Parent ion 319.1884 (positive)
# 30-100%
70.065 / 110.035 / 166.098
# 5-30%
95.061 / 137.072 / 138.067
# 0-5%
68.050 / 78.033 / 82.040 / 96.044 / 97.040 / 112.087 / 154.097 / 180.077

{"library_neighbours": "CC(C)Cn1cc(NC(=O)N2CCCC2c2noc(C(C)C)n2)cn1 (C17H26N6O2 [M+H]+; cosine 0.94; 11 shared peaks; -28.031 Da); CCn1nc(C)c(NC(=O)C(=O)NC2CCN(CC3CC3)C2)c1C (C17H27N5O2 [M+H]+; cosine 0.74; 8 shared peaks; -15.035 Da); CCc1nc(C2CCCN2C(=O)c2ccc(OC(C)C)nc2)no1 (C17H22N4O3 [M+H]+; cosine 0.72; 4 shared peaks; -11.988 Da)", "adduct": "[M+H]+", "candidate_formulas": "C10H25F3N6S (-0.7 ppm), C14H26F4O3 (-2.1 ppm), C15H22N6O2 (+2.2 ppm), C19H26O4 (-6.2 ppm), C15H24F6 (+9.1 ppm); 26 CHNOPSFCl formulas within 10 ppm", "formula": "C15H22N6O2", "fragments": "166.098 C8H12N3O+, 138.067 C6H8N3O+, 110.035 C4H4N3O+, 95.061 C5H7N2+, 70.065 C4H8N+", "diagnostic_ions": "70.065 = pyrrolinium (proline/pyrrolidine immonium)", "groups": "urea, pyrrolidine, pyrazole", "smiles": "Cc1nc(C2CCCN2C(=O)Nc2cnn(CC(C)C)c2)no1", "instrument": "Bruker timsTOF Pro 2", "collision_energy": "40 eV", "ccs": "181.9"}
